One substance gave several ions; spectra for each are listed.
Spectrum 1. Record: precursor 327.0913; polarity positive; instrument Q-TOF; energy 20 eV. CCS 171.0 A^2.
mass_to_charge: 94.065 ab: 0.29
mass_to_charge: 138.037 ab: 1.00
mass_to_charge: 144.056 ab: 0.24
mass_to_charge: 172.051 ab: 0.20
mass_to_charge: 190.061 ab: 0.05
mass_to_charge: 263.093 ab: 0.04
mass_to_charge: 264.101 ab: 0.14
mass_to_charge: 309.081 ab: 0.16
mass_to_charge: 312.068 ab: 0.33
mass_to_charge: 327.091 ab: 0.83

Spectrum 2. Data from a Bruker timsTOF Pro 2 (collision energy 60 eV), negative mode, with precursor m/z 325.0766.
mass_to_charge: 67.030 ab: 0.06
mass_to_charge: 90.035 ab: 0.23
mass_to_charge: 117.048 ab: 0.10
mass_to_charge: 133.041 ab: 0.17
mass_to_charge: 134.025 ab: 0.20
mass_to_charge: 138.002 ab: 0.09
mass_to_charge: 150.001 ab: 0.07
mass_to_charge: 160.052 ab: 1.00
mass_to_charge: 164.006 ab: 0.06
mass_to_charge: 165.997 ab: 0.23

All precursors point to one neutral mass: 326.0840 from 327.0913 as [M+H]+, 326.0839 from 325.0766 as [M-H]-.
Formula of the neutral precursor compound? C16H14N4O2S. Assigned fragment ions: from the [M+H]+ precursor, 312.068 C15H12N4O2S+; 172.051 C9H6N3O+; 144.056 C8H6N3+; 138.037 C7H8NS+; 94.065 C6H8N+. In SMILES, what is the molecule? CS(=O)c1ccccc1NC(=O)c1cc(-n2cccn2)ccn1.
